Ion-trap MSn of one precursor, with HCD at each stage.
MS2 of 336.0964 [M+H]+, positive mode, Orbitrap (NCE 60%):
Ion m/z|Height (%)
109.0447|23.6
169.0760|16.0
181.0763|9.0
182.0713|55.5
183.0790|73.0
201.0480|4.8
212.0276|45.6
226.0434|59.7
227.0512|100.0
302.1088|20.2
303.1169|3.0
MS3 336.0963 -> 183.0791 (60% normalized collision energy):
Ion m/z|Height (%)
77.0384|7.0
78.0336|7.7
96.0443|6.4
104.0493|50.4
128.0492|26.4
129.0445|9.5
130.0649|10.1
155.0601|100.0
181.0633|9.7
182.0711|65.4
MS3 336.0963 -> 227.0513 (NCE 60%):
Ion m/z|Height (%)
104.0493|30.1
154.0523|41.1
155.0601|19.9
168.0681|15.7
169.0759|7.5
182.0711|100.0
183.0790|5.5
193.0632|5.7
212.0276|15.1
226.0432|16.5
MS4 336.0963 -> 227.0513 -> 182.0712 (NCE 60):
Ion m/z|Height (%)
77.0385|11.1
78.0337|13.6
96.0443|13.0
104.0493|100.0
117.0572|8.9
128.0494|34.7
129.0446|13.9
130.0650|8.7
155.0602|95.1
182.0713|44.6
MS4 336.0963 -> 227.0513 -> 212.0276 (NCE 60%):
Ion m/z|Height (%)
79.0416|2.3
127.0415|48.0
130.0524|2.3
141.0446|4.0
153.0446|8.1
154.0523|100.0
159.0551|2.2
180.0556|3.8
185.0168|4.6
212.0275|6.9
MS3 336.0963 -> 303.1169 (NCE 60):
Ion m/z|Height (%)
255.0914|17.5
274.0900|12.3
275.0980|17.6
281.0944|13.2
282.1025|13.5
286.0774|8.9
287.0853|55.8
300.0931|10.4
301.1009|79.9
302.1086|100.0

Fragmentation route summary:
C19H15FN3S+ -(C7H6F)-> C12H9N3S+ -(CHS)-> C11H8N3+
C19H15FN3S+ -(C7H6F)-> C12H9N3S+ -(CH3)-> C11H6N3S+
C19H15FN3S+ -(HS)-> C19H14FN3+
{"formula": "C19H14FN3S", "smiles": "Cc1cc(-c2cccnc2)c(C#N)c(SCc2cccc(F)c2)n1"}
